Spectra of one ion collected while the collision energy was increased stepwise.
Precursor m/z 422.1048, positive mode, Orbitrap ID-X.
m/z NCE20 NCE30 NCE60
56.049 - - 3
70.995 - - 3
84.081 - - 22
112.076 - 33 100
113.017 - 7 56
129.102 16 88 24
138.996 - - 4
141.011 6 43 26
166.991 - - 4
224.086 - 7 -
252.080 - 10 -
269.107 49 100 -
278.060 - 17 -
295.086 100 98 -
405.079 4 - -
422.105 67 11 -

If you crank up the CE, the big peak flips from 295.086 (C12H15N4O3S+) to 112.076 (C6H10NO+).
1. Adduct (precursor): [M+H]+
2. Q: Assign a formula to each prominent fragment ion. 295.086 C12H15N4O3S+, 278.060 C12H12N3O3S+, 269.107 C11H17N4O2S+, 141.011 C5H5N2OS+, 129.102 C6H13N2O+, 113.017 C4H5N2S+, 112.076 C6H10NO+, 84.081 C5H10N+
3. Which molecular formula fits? C18H20ClN5O3S
4. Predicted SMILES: NC(=O)C1CCN(C(=O)Cc2csc(NC(=O)Nc3ccc(Cl)cc3)n2)CC1
5. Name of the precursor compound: 1-[2-(2-{[(4-CHLOROPHENYL)CARBAMOYL]AMINO}-1,3-THIAZOL-4-YL)ACETYL]PIPERIDINE-4-CARBOXAMIDE
